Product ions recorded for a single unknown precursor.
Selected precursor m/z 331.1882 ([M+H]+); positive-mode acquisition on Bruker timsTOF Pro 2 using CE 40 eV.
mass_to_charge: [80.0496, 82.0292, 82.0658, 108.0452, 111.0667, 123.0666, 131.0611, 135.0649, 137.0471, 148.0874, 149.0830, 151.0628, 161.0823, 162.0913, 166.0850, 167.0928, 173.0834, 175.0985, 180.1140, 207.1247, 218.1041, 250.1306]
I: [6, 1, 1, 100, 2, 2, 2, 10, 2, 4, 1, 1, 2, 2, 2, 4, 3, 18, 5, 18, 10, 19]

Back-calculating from [M+H]+, 331.1882 - 1.0073 yields a neutral mass of 330.1809 Da.
A 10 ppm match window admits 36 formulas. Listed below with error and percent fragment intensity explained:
C16H22N6O2 +1.5 ppm, 100%
C13H23FN6O3 -1.9 ppm, 94%
C14H27N4O3P -3.5 ppm, 90%
C11H23ClN10 +4.1 ppm, 90%
C16H22N6O2 is favoured by the fragmentation data (+1.5 ppm; RDBE 9).
Consistent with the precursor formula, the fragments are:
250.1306 C11H16N5O2+, loss of C5H7N
218.1041 C10H12N5O+, loss of C6H11NO
207.1247 C10H15N4O+, loss of C6H8N2O
180.1140 C9H14N3O+, loss of C7H9N3O
175.0985 C9H11N4+, loss of C7H12N2O2
167.0928 C7H11N4O+, loss of C9H12N2O
135.0649 C6H7N4+, loss of C10H16N2O2
108.0452 C6H6NO+, loss of C10H17N5O
80.0496 C5H6N+, loss of C11H17N5O2
Substructure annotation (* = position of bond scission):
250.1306 *C(=O)NCC1CC(OC)CN1c1cc(N)ncn1
218.1041 *C(=O)NCC1CC(*)CN1c1cc(N)ncn1
207.1247 *CC1CC(OC)CN1c1cc(N)ncn1
180.1140 *c1cc(N2CC(OC)CC2*)ncn1
Final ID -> COC1CC(CNC(=O)c2cccn2C)N(c2cc(N)ncn2)C1 | C16H22N6O2
